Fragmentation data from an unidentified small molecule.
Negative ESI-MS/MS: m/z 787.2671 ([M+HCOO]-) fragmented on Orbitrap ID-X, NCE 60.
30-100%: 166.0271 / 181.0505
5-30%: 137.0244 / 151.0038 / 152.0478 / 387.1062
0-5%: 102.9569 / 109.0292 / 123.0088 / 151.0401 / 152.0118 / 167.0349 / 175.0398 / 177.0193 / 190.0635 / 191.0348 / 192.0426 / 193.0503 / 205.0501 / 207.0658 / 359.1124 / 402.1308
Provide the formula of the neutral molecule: C34H46O18. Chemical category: Lignans, neolignans and related compounds / Lignan glycosides. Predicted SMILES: COc1cc(C2OCC3C(c4cc(OC)c(OC5OC(CO)C(O)C(O)C5O)c(OC)c4)OCC23)cc(OC)c1OC1OC(CO)C(O)C(O)C1O. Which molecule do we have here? Liriodendrin.
